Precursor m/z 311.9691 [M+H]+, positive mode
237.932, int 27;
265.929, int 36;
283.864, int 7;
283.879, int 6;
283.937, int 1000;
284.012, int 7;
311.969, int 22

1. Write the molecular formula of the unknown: C12H10BrNO2S
2. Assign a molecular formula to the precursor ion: C12H11BrNO2S+
3. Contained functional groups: ester; benzene ring; thiazole; aryl bromide
4. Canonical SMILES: CCOC(=O)c1csc(-c2ccccc2Br)n1
5. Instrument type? Orbitrap ID-X
6. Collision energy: NCE 30
